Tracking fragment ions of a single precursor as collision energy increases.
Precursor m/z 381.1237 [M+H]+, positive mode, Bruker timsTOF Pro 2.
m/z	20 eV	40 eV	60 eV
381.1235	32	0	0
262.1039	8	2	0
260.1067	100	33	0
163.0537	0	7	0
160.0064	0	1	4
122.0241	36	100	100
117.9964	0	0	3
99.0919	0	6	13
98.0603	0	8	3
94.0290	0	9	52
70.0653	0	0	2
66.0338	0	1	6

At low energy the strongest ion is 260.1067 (C10H18N3O3S+), but at high energy 122.0241 (C6H4NO2+) outgrows it.
Formula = C16H20N4O5S
Smiles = Cc1noc(C)c1S(=O)(=O)N1CCCN(C(=O)c2ccc(O)nc2)CC1
